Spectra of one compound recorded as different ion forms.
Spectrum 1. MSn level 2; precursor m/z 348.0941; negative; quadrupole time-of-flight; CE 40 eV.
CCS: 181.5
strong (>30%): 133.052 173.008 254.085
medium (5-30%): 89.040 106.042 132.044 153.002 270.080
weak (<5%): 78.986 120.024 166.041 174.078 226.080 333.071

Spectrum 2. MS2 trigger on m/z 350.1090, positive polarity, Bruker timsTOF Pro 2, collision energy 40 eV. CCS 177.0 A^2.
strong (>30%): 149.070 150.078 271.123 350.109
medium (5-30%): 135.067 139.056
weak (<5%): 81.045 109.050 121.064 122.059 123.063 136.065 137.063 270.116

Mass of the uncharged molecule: 349.1014 from 348.0941 as [M-H]-, 349.1017 from 350.1090 as [M+H]+.
State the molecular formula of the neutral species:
C15H16FN5O2S
Which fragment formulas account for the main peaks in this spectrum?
from the [M-H]- precursor, 254.085 C13H9FN5-; 174.078 C8H8N5-; 173.008 C7H6FO2S-; 153.002 C7H5O2S-; 133.052 C6H5N4-
Connectivity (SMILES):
Cc1nnc2ccc(NC(C)c3ccc(S(C)(=O)=O)c(F)c3)nn12
